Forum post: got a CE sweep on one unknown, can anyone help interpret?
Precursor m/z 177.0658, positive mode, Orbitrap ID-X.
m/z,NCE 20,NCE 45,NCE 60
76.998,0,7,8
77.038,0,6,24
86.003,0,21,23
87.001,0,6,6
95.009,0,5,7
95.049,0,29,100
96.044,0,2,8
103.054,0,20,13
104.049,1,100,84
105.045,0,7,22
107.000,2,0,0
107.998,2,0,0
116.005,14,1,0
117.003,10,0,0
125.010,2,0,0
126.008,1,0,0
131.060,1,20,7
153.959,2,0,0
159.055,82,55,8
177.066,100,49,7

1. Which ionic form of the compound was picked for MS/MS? [M+H]+
2. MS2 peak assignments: 159.055 C9H7N2O+; 131.060 C8H7N2+; 77.038 C6H5+
3. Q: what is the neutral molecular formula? C9H8N2O2
4. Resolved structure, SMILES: Cc1ccc2[nH]nc(C(=O)O)c2c1
